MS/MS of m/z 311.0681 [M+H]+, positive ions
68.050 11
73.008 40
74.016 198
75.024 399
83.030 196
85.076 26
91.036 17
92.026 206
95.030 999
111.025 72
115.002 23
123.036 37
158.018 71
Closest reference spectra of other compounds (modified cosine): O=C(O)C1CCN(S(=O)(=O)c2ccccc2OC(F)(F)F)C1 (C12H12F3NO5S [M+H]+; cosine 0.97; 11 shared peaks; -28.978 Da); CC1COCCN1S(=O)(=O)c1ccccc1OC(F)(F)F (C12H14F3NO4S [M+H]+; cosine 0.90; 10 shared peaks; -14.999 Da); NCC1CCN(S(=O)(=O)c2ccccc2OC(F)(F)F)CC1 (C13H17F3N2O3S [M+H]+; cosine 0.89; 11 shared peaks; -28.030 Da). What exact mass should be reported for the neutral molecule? 310.0599. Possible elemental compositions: C11H13F3N2O3S (+3.0 ppm), C12H16ClFO6 (-3.6 ppm), C7H12F2N8S2 (+4.5 ppm), C13H20ClFOS2 (-6.4 ppm); 75 CHNOPSFCl formulas within 10 ppm. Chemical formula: C11H13F3N2O3S. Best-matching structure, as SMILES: NC1CCN(S(=O)(=O)c2ccccc2OC(F)(F)F)C1. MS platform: Bruker timsTOF Pro 2. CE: 60 eV. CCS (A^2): 161.5.
